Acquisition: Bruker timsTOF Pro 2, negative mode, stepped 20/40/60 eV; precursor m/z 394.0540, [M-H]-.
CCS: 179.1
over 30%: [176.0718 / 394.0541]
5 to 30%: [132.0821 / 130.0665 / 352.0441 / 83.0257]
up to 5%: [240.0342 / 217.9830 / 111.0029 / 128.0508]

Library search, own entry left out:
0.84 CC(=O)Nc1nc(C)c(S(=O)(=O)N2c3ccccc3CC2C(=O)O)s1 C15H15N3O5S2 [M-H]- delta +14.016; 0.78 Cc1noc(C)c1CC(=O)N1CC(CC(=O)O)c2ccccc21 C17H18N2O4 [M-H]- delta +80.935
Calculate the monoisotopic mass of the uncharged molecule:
395.0610
Formula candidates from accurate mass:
C16H17N3O5S2 (+0.8 ppm), C13H18NO11P (-1.2 ppm), C9H23ClN5O4PS2 (-1.2 ppm); 187 CHNOPSFCl formulas within 10 ppm
Which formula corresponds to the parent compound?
C16H17N3O5S2
Which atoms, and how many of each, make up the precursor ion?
C16H16N3O5S2-
Main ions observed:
352.0441 C14H14N3O4S2-, 240.0342 C10H10NO4S-, 176.0718 C10H10NO2-, 132.0821 C9H10N-, 130.0665 C9H8N-, 128.0508 C9H6N-, 111.0029 C4H3N2S-
Give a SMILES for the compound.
CC(=O)Nc1nc(C)c(S(=O)(=O)N2CCCc3cc(C(=O)O)ccc32)s1
